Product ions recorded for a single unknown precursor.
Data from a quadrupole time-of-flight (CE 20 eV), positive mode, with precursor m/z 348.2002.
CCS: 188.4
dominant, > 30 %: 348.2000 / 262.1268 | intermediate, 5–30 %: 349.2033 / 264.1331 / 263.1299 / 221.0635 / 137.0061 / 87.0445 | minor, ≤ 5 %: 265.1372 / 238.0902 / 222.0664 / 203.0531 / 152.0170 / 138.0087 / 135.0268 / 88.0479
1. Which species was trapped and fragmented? [M+H]+
2. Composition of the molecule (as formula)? C20H29NO2S
3. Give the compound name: N-cyclooctyl-2-{[(oxolan-2-yl)methyl]sulfanyl}benzamide
4. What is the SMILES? O=C(NC1CCCCCCC1)c1ccccc1SCC1CCCO1
